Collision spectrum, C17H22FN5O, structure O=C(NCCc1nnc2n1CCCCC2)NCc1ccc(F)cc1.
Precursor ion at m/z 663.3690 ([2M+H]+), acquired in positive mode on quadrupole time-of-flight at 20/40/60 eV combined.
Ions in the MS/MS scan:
large (>30%)	207.1243
medium (5-30%)	181.1450 / 208.1236
Collision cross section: 245.4
